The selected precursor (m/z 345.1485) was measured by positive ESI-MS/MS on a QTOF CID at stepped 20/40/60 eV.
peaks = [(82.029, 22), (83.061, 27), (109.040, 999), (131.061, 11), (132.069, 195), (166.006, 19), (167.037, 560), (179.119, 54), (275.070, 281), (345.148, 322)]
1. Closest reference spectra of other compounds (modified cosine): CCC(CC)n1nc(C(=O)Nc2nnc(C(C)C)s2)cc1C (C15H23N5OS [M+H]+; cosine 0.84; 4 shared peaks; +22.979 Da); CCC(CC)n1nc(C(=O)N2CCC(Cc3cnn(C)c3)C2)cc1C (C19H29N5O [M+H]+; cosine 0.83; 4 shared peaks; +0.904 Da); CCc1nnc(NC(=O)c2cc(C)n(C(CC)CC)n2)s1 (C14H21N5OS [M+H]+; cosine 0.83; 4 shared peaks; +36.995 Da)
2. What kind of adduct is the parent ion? [M+H]+
3. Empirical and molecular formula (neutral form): C18H21ClN4O
4. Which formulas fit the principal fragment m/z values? 275.070 C13H12ClN4O+; 179.119 C10H15N2O+; 167.037 C8H8ClN2+; 132.069 C8H8N2+; 109.040 C5H5N2O+
5. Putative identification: N-[4-chloro-2-(cyanomethyl)phenyl]-5-methyl-1-(pentan-3-yl)-1H-pyrazole-4-carboxamide
6. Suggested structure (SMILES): CCC(CC)n1ncc(C(=O)Nc2ccc(Cl)cc2CC#N)c1C
